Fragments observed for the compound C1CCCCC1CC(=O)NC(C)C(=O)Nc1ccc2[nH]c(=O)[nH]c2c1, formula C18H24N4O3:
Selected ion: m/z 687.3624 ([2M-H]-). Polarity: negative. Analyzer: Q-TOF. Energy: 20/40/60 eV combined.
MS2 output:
| m/z | rel. int. | ion |
|---|---|---|
| 148.0519 | 5 | C7H6N3O- |
| 194.1185 | 3 | C11H16NO2- |
| 219.0891 | 23 | C10H11N4O2- |
| 343.1792 | 100 | C18H23N4O3- |
